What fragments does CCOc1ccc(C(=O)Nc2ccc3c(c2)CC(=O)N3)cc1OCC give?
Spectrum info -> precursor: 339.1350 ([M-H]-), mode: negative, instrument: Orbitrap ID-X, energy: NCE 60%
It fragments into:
strong (>30%): 173.0358 [C9H5N2O2-] 146.0486 [C8H6N2O-] 105.0220 281.0574 [C15H9N2O4-]
medium (5-30%): 280.0497 [C15H8N2O4-] 81.0346 107.0138 209.0728 210.0555 295.0735 [C16H11N2O4-]
